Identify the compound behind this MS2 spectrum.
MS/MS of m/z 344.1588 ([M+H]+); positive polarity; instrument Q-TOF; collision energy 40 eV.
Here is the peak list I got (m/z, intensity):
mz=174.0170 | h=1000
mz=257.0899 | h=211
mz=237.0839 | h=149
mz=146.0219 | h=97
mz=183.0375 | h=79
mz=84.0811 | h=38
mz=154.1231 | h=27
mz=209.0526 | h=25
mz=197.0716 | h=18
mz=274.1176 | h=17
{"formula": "C16H20F3N3O2", "smiles": "CC(C)C(=O)NC1CCCN(C(=O)c2cccnc2C(F)(F)F)C1"}
